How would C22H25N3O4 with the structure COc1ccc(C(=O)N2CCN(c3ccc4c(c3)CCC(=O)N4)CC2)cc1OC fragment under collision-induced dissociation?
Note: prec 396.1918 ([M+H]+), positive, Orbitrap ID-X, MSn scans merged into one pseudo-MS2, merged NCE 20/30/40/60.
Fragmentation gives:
m/z, Height %
51.0229, 6
53.0386, 4
65.0385, 5
66.0463, 23
69.0334, 2
77.0385, 16
79.0541, 13
81.0698, 2
92.0257, 7
94.0413, 12
95.0491, 15
105.0447, 2
107.0128, 5
109.0647, 5
121.0284, 6
122.0362, 9
137.0597, 7
155.0700, 10
165.0546, 100
